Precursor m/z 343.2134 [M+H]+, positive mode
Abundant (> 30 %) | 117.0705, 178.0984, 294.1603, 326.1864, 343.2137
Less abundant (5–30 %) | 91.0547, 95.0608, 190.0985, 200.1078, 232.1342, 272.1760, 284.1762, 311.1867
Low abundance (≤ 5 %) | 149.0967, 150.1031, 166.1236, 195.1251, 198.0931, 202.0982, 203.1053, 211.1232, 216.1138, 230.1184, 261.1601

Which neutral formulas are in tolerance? C14H29F3N4S (-1.1 ppm), C19H26N4O2 (+1.6 ppm), C19H34OS2 (+3.0 ppm), C17H31N2O3P (-3.2 ppm), C14H27ClN8 (+4.1 ppm); 33 CHNOPSFCl formulas within 10 ppm
Predicted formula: C19H26N4O2
Identify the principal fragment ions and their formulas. 326.1864 C19H24N3O2+, 294.1603 C18H20N3O+, 178.0984 C9H12N3O+, 117.0705 C9H9+, 91.0547 C7H7+
Diagnostic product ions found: 91.0547 = benzyl/tropylium
RDB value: 9
Functional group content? lactam, methoxy, secondary amine, benzene ring, pyrazole
What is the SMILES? COCC(Cc1ccccc1)NC1CCC(=O)NC1c1ccnn1C
Instrument: Bruker timsTOF Pro 2
Energy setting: 20 eV
Collision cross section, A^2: 179.7
